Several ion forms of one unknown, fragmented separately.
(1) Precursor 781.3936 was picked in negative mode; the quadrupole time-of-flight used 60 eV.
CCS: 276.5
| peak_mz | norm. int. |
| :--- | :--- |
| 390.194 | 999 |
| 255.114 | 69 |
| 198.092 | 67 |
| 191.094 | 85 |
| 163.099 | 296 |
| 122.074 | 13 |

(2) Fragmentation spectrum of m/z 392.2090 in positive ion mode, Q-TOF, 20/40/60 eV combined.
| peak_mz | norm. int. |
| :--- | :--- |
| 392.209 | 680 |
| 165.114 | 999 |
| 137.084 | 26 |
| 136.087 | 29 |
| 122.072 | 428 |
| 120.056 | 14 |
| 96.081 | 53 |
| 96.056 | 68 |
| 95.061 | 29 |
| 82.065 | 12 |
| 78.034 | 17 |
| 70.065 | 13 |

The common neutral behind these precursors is 391.2004 from 781.3936 as [2M-H]-; 391.2017 from 392.2090 as [M+H]+.
Q: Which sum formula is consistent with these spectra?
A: C22H25N5O2
Q: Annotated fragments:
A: from the [2M-H]- precursor, 390.194 C22H24N5O2-; 255.114 C15H15N2O2-; 198.092 C13H12NO-; 191.094 C9H11N4O-; 163.099 C8H11N4-
Q: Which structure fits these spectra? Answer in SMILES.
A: Cc1cccc(Oc2ccc(NC(=O)CN3CCCC(c4nnc[nH]4)C3)cc2)c1
